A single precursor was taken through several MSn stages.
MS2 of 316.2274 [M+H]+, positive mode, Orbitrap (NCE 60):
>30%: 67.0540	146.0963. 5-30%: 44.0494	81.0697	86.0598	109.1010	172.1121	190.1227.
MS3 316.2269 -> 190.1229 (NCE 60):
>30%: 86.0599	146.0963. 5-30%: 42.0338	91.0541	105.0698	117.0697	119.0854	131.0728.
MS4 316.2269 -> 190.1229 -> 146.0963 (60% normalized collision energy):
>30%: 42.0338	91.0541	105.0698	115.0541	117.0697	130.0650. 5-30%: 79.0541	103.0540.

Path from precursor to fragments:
C20H30NO2+ -(C8H14O)-> C12H16NO+ -(C2H4O)-> C10H12N+
Formula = C20H29NO2
Smiles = OC(COCC1CC2CCC1C2)CN1CCc2ccccc2C1
